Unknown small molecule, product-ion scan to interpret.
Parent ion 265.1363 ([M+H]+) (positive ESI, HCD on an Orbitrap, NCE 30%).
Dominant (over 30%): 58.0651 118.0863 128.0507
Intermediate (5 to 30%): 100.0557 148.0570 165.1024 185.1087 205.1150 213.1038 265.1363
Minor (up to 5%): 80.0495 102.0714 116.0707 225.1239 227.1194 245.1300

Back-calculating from [M+H]+, 265.1363 - 1.0073 yields a neutral mass of 264.1290 Da.
Within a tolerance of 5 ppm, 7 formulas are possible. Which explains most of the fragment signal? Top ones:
C12H22FO3P -0.1 ppm, 12%
C11H18F2N2O3 +1.8 ppm, 92%
C14H20N2OS -2.3 ppm, 37%
C7H17FN8S +3.5 ppm, 41%
C15H21O2P +4.2 ppm, 11%
Assigning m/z 128.0507 as C6H7FNO+ works for C11H18F2N2O3; the same peak has no subformula in C7H17FN8S.
The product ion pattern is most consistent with C11H18F2N2O3 (mass error +1.8 ppm, RDBE 3).
Product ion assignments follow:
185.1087 C9H14FN2O+, loss of C2H5FO2
165.1024 C9H13N2O+, loss of C2H6F2O2
148.0570 C6H8F2NO+, loss of C5H11NO2
128.0507 C6H7FNO+, loss of C5H12FNO2
118.0863 C5H12NO2+, loss of C6H7F2NO
100.0557 C5H7FN+, loss of C6H12FNO3
58.0651 C3H8N+, loss of C8H11F2NO3
Verdict: CCC(NC(=O)C1CCNCC1(F)F)C(=O)OC (formula C11H18F2N2O3).
